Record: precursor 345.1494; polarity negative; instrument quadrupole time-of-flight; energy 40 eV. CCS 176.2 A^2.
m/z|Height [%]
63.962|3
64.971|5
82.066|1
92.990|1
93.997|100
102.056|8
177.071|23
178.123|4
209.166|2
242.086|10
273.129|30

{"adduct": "[M-H]-", "formula": "C15H26N2O5S", "smiles": "CN(CCC(=O)O)S(=O)(=O)C1CCCN(C(=O)C2CCCC2)C1"}
